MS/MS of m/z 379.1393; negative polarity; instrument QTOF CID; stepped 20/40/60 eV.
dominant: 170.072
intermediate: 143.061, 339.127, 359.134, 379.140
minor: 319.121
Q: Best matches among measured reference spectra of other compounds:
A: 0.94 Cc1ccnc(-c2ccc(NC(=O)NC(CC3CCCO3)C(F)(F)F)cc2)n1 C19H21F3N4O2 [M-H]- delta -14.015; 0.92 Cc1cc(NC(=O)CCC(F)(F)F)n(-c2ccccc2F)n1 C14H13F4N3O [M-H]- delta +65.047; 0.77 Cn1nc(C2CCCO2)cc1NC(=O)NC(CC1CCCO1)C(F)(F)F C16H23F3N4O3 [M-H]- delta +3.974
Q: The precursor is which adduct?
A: [M-H]-
Q: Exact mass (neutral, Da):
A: 380.1460
Q: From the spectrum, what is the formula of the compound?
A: C18H19F3N4O2
Q: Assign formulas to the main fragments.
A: 359.134 C18H17F2N4O2-; 339.127 C18H16FN4O2-; 170.072 C10H8N3-
Q: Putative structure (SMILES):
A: FC(F)(F)C(CC1CCCO1)NC(=O)Nc1cnc(-c2ccccc2)nc1
Q: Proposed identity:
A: 1-(2-phenylpyrimidin-5-yl)-3-[1,1,1-trifluoro-3-(oxolan-2-yl)propan-2-yl]urea
